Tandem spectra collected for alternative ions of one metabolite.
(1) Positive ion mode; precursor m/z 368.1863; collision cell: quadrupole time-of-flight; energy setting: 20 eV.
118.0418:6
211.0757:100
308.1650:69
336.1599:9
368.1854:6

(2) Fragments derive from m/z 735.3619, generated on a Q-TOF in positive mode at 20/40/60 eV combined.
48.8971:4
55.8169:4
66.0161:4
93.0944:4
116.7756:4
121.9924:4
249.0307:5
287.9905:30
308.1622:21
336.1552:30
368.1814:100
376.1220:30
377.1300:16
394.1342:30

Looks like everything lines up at 367.1790 from 368.1863 as [M+H]+; 367.1773 from 735.3619 as [2M+H]+ neutral.
FORMULA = C22H25NO4
FRAGMENTS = from the [2M+H]+ precursor, 308.1622 C20H22NO2+
NAME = methyl 1-[4-(phenoxymethyl)benzamido]cyclohexane-1-carboxylate
SMILES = COC(=O)C1(NC(=O)c2ccc(COc3ccccc3)cc2)CCCCC1
